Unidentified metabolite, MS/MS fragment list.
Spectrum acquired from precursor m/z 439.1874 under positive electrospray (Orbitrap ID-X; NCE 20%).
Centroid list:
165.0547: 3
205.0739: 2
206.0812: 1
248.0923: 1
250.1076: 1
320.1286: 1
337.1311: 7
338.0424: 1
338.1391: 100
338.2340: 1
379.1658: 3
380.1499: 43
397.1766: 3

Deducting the [M+H]+ adduct from the precursor gives 439.1874 - 1.0073 = 438.1801 Da.
Within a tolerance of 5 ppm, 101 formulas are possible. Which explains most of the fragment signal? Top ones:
C17H26N8O4S +0.8 ppm, 95%
C15H34ClF2N4O2PS +1.0 ppm, 94%
C16H28ClFN6O5 +1.7 ppm, 94%
C24H26N2O6 +2.4 ppm, 99%
The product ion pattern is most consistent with C24H26N2O6 (mass error +2.4 ppm, RDBE 13).
Fragment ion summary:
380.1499 C22H22NO5+, loss of C2H5NO
338.1391 C20H20NO4+, loss of C4H7NO2
337.1311 C20H19NO4+, loss of C4H8NO2
165.0547 C9H9O3+, loss of C15H18N2O3
Record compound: Brasiliamide A [C24H26N2O6] COc1cc(CC(=CNC(C)=O)N(CC(=O)Cc2ccccc2)C(C)=O)cc2c1OCO2
Compound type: Organoheterocyclic compounds / Benzodioxoles
